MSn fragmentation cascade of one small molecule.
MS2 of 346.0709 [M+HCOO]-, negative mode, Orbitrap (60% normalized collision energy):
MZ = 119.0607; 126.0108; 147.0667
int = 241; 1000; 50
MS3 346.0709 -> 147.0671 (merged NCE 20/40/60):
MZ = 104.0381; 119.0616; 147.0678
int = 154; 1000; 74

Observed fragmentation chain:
C15H13ClN5O3- -(C8H6ClNO3)-> C7H7N4-
Elemental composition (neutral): C14H12ClN5O. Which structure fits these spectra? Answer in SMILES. Cn1nnc2cc(NC(=O)Nc3ccc(Cl)cc3)ccc21.
